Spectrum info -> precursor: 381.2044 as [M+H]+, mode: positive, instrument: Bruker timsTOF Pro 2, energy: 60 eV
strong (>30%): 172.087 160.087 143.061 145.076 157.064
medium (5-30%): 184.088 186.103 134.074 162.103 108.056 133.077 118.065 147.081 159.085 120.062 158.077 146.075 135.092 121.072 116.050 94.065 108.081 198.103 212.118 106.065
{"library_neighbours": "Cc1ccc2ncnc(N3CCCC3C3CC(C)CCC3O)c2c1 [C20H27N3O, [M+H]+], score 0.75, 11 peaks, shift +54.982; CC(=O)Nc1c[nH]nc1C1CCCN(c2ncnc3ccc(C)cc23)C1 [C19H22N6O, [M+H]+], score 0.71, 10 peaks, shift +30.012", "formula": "C20H24N6O2", "smiles": "COCC(=O)Nc1c[nH]nc1C1CCCN(c2ncnc3ccc(C)cc23)C1"}
